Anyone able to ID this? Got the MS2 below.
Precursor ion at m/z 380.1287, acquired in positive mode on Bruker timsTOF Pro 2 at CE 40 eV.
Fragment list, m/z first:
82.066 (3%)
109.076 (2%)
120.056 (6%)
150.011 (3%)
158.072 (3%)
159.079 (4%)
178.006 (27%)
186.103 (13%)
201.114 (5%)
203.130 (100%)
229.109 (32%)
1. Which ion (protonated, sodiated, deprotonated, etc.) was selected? [M+H]+
2. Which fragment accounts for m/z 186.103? C11H12N3+
3. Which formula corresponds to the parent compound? C20H18ClN5O
4. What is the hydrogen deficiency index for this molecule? 14
5. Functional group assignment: amide, benzene ring, pyridine, indole, piperidine, aryl chloride
6. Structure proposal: O=C(c1cc2cc(Cl)ccc2[nH]1)N1CCC(c2nnc3ccccn23)CC1
